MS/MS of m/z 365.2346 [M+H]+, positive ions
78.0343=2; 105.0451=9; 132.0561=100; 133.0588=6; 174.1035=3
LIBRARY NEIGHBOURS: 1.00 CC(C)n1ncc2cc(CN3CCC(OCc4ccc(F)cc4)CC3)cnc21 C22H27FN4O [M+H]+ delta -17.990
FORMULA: C22H28N4O
PRECURSOR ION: C22H29N4O+
FRAGMENTS: 174.1035 C10H12N3+; 132.0561 C7H6N3+
GROUPS: tertiary amine; benzene ring; pyridine; piperidine; pyrazole
NAME: 4-(benzyloxy)-1-{[1-(propan-2-yl)-1H-pyrazolo[3,4-b]pyridin-5-yl]methyl}piperidine
SMILES: C(OC1CCN(Cc2cnc3c(cnn3C(C)C)c2)CC1)c1ccccc1
INSTRUMENT: Bruker timsTOF Pro 2
COLLISION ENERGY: 60 eV
CCS: 201.0
